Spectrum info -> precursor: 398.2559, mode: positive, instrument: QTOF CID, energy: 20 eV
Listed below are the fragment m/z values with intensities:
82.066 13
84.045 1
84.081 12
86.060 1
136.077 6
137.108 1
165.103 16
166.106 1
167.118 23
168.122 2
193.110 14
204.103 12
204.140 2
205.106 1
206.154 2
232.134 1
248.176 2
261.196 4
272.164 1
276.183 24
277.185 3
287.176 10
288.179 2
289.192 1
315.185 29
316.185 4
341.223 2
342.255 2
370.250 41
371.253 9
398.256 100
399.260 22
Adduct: [M+H]+
Formula: C22H31N5O2
Smiles: Cc1cccc(C)c1OC1CCN(C(=O)c2nnn(C3CCNCC3)c2C)CC1
